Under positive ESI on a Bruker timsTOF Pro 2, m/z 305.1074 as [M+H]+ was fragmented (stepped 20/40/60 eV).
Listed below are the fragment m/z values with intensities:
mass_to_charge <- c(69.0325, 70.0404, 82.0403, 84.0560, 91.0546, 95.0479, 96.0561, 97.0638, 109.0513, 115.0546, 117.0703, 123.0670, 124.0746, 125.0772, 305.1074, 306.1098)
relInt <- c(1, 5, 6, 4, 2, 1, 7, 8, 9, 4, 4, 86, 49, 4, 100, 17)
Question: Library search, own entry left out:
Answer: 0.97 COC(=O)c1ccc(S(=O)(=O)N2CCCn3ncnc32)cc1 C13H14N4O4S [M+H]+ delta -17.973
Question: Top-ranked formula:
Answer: C14H16N4O2S
Question: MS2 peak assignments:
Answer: 123.0670 C5H7N4+, 109.0513 C4H5N4+, 96.0561 C4H6N3+
Question: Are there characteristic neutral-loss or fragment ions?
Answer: 91.0546 = benzyl/tropylium
Question: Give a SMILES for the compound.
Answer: n12ncnc1N(S(=O)(=O)c1ccc3c(c1)CCC3)CCC2
